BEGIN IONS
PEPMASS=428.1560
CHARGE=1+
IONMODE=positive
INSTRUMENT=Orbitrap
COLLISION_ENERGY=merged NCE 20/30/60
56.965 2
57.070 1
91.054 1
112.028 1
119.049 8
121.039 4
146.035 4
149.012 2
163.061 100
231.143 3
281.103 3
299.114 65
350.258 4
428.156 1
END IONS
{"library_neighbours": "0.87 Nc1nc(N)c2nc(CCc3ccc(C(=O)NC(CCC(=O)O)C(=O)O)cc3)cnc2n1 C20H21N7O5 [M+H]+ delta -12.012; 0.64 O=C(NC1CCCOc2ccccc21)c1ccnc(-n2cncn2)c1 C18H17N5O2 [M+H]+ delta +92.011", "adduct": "[M+H]+", "formula": "C20H21N5O6", "fragments": "281.103 C15H13N4O2+, 163.061 C7H7N4O+, 146.035 C7H4N3O+, 119.049 C8H7O+", "class": "Organic acids and derivatives > Carboxylic acids and derivatives > Amino acids, peptides, and analogues", "groups": "carboxylic acid, amide, benzene ring, pyrimidine", "smiles": "Nc1nc(=O)c2c(CCc3ccc(C(=O)NC(CCC(=O)O)C(=O)O)cc3)c[nH]c2[nH]1"}
